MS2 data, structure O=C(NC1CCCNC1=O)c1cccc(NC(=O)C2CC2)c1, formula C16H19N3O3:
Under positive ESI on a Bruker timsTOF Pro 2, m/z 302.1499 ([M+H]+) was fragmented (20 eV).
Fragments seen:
mz | RelativeIntensity | label
--- | --- | ---
188.071 | 100 | C11H10NO2+
256.145 | 8 | C15H18N3O+
284.140 | 19 | C16H18N3O2+
302.151 | 21 | C16H20N3O3+
